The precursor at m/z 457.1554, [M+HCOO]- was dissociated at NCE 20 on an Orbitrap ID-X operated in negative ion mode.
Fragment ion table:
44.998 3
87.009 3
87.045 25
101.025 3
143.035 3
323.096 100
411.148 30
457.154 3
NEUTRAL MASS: 412.1581
CANDIDATE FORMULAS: C16H28O12 (-2.1 ppm), C10H27ClF2N8O3S (-2.8 ppm), C15H27Cl2FN6O2 (+3.7 ppm); 83 CHNOPSFCl formulas within 5 ppm
FORMULA: C16H28O12
PRECURSOR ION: C17H29O14-
FRAGMENTS: 411.148 C16H27O12-; 323.096 C12H19O10-; 87.045 C4H7O2-
CLASS: Organic oxygen compounds > Organooxygen compounds > Carbohydrates and carbohydrate conjugates
GROUPS: ester, alcohol, glycoside
SMILES: CC(C)C(=O)OCC1OC(OC2OC(CO)C(O)C(O)C2O)C(O)C(O)C1O
